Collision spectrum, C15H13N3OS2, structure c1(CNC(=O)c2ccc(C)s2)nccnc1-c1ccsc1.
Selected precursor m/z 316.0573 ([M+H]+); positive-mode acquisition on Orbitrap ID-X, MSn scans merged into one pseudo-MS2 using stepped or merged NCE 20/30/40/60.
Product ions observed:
DOMINANT, >30%	53.0385 125.0054 [C6H5OS+]
INTERMEDIATE, 5-30%	44.9793 97.0105 [C5H5S+] 175.0324 [C9H7N2S+] 316.0571 [C15H14N3OS2+]
MINOR, <5%	68.9792 131.0602 134.0058 [C7H4NS+] 152.0163 [C7H6NOS+]
